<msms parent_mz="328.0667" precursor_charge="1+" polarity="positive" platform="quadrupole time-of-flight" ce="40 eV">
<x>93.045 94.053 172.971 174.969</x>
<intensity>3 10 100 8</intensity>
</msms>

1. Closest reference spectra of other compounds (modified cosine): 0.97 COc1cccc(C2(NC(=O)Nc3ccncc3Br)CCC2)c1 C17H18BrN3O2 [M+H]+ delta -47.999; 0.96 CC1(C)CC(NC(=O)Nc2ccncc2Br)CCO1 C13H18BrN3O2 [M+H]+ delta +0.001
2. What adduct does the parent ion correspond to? [M+H]+
3. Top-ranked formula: C13H18BrN3O2
4. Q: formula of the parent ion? C13H19BrN3O2+
5. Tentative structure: CCC1(NC(=O)Nc2ccncc2Br)CCOCC1
